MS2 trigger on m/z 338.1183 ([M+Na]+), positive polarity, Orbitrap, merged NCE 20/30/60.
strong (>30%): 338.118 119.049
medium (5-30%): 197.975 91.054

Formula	C18H21NO2S
Fragments	119.049 C8H7O+, 91.054 C7H7+
Smiles	Cc1ccccc1OCC(=O)N1CCC(c2ccsc2)CC1
